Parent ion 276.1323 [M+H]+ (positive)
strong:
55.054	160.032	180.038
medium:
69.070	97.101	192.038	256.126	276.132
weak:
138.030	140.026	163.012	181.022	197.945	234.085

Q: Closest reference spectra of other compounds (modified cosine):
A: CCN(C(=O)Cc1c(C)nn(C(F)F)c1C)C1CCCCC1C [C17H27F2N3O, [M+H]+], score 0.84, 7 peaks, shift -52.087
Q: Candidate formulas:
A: C14H20ClF2N (-0.8 ppm), C12H16F3N3O (+1.7 ppm), C10H13N9O (+2.6 ppm); 9 CHNOPSFCl formulas within 5 ppm
Q: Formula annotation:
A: C12H16F3N3O
Q: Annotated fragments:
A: 180.038 C5H5F3N3O+, 160.032 C5H4F2N3O+, 55.054 C4H7+
Q: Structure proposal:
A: [nH]1ncc(C(F)(F)F)c1C(=O)NC1CC(C(C)C)C1
Q: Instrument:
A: Orbitrap ID-X
Q: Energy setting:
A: NCE 20
